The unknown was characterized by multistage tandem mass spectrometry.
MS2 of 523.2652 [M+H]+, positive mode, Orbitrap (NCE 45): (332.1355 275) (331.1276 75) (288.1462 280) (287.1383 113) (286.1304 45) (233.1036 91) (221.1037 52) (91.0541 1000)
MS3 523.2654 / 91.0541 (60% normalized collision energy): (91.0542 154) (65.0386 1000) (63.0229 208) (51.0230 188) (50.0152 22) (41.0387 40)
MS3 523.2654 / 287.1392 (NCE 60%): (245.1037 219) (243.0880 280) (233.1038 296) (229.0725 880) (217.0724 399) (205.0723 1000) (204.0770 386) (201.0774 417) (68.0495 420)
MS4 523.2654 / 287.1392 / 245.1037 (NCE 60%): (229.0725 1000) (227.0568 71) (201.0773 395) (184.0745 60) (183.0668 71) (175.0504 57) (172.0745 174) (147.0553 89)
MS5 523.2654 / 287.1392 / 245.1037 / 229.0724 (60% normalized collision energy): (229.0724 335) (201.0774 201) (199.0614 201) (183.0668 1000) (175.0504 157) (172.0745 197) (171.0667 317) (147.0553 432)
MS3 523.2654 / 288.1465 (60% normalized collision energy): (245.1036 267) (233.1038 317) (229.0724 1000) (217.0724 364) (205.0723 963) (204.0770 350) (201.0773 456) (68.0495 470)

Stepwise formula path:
C27H35N6O5+, minus C20H28N6O5 gives C7H7+
C27H35N6O5+, minus C11H16N4O2 gives C16H19N2O3+, minus C2H4N gives C14H15NO3+, minus CH4 gives C13H11NO3+
C27H35N6O5+, minus C13H17NO3 gives C14H18N5O2+
Deduce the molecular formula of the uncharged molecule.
C27H34N6O5
Structural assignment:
COc1cc2nc(N3CCN(C(=O)OCc4ccccc4)C(C(=O)NC(C)(C)C)C3)nc(N)c2cc1OC
